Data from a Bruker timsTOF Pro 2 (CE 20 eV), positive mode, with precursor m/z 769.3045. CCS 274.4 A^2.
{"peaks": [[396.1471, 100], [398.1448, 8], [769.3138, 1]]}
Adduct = [2M+Na]+
Formula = C18H23N5O2S
